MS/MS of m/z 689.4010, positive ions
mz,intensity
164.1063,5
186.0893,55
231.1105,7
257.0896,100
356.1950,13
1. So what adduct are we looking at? [2M+Na]+
2. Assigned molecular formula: C18H27N3O3
3. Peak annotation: 356.1950 C18H27N3NaO3+, 257.0896 C12H14N2NaO3+, 231.1105 C11H16N2NaO2+, 186.0893 C10H13NNaO+, 164.1063 C10H14NO+
4. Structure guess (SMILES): CCOc1ccccc1NC(C)C(=O)NC(=O)NC1CCCCC1
5. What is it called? 1-cyclohexyl-3-{2-[(2-ethoxyphenyl)amino]propanoyl}urea
6. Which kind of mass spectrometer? Bruker timsTOF Pro 2
7. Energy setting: 60 eV
8. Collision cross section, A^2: 285.1
